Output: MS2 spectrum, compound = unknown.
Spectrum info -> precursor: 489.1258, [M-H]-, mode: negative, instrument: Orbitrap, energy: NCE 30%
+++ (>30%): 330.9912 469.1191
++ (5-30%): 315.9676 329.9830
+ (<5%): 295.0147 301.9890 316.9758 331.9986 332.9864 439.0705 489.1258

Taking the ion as [M-H]-, the neutral mass is 489.1258 + 1.0073 = 490.1331 Da.
224 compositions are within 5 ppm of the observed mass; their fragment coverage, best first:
C24H25Cl2FN4O2 -1.6 ppm, 98%
C20H23ClF4N6S +0.2 ppm, 64%
C18H26ClF3N2O8 +0.2 ppm, 63%
Scoring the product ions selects C24H25Cl2FN4O2 (mass error -1.6 ppm, RDBE 13).
Going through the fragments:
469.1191 C24H23Cl2N4O2-, loss of hydrogen fluoride (FH)
331.9986 C15H8Cl2N3O2-, loss of C9H16FN
330.9912 C15H7Cl2N3O2-, loss of C9H17FN
329.9830 C15H6Cl2N3O2-, loss of C9H18FN
315.9676 C14H4Cl2N3O2-, loss of C10H20FN
The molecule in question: Tesevatinib (C24H25Cl2FN4O2), SMILES COc1cc2c(Nc3ccc(Cl)c(Cl)c3F)ncnc2cc1OCC1CC2CN(C)CC2C1.
Stereochemical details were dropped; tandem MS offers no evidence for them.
